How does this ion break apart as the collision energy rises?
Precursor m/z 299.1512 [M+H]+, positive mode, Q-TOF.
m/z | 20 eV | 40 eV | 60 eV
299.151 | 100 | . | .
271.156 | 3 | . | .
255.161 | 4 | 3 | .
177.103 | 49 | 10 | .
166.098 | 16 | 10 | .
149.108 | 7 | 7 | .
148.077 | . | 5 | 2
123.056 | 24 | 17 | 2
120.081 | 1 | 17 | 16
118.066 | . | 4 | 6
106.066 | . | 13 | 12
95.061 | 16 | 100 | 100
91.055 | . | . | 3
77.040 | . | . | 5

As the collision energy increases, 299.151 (C16H19N4O2+) gives way to 95.061 (C5H7N2+) as the dominant ion.
Q: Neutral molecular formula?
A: C16H18N4O2
Q: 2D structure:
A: Cc1cc(CC(=O)N2CCN(c3ccccc3)C(=O)C2)n[nH]1
